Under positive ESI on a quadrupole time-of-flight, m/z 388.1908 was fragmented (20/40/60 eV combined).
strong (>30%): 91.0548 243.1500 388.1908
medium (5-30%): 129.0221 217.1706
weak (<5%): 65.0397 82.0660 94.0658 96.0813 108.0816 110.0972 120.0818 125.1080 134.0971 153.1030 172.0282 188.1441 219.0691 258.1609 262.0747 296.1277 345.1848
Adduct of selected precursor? [M+H]+. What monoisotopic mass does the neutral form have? 387.1826. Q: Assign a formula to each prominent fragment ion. 243.1500 C15H19N2O+, 129.0221 C5H6ClN2+, 91.0548 C7H7+. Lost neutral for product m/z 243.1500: C5H8ClN3. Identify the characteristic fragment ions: 91.0548 = benzyl/tropylium. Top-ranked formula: C20H26ClN5O. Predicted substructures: tertiary amine, urea, benzene ring, pyrrolidine, pyrazole, aryl chloride. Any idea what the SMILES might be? c1(Cl)cn(C)nc1CNC(=O)N1CCC2(CCN(Cc3ccccc3)C2)C1.
